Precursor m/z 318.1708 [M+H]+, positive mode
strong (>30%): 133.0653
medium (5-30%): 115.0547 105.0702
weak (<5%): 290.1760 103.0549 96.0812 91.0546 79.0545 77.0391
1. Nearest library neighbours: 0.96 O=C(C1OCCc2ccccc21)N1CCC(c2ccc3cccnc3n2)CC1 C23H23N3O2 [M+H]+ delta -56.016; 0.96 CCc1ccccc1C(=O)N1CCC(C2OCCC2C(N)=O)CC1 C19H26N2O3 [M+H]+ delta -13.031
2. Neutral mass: 317.1627
3. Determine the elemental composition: C18H23NO4
4. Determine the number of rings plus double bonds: 8
5. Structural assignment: O=C(O)CCC1CCCN(C(=O)C2OCCc3ccccc32)C1
6. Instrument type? Bruker timsTOF Pro 2
7. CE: 40 eV
8. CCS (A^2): 171.5
